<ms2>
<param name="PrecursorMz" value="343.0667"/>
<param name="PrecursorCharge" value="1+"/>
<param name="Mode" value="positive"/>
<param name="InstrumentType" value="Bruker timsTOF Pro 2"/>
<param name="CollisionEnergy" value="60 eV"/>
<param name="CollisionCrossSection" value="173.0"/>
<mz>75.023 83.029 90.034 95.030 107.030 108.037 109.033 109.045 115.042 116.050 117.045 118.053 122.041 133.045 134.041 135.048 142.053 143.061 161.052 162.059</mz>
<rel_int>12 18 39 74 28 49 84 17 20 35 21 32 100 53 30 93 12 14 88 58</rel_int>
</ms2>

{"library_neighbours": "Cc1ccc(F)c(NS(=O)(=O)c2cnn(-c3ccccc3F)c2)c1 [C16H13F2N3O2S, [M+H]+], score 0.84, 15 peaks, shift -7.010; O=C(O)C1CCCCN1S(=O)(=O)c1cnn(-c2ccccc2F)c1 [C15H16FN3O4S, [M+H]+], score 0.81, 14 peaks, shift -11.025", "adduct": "[M+H]+", "candidate_formulas": "C10H19ClN4O3S2 (+2.1 ppm), C16H11FN4O2S (+2.2 ppm), C10H13F3N4O4S (-4.5 ppm); 126 CHNOPSFCl formulas within 10 ppm", "formula": "C16H11FN4O2S", "fragments": "161.052 C9H6FN2+, 95.030 C6H4F+, 90.034 C6H4N+", "groups": "aniline nitrogen, nitrile, sulfonamide, benzene ring, pyrazole, aryl fluoride", "smiles": "N#Cc1ccccc1NS(=O)(=O)c1cnn(-c2ccccc2F)c1"}
